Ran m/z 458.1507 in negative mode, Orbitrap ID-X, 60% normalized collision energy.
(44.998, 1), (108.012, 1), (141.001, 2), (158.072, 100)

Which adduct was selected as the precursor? [M+HCOO]-. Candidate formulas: C15H26F2N3O6P (-0.6 ppm), C14H22F3N5O6 (+0.7 ppm), C20H23N5O3S (+0.8 ppm), C18H28N3O4PS (-3.2 ppm); 72 CHNOPSFCl formulas within 5 ppm. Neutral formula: C20H23N5O3S. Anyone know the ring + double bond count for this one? 12. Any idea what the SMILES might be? Cc1cc(-c2cccnc2)nn1CCNC(=O)c1ccc(S(=O)(=O)N(C)C)cc1.
